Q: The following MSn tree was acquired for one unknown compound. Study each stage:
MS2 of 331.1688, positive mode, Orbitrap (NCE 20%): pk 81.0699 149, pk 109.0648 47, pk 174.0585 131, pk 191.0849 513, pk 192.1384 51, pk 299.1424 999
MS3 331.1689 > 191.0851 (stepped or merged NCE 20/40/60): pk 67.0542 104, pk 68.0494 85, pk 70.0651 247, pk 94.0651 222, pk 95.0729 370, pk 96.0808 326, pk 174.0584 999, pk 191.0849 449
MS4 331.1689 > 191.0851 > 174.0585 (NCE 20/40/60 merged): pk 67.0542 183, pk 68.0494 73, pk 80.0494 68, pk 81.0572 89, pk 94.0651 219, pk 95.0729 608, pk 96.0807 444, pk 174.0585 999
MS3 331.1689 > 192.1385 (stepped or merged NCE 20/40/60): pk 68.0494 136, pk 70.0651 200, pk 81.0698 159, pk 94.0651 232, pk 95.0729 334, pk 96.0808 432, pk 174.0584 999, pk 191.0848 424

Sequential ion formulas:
C15H27N2O4S+ -(C8H12O2)-> C7H15N2O2S+ -(H3N)-> C7H12NO2S+
C15H27N2O4S+ -(C3H9NO3S)-> C12H18NO+
1. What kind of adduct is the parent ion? [M+H]+
2. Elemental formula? C15H26N2O4S
3. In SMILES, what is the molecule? COC1(CNC(=O)C2CC=CCC2)CCN(S(C)(=O)=O)CC1
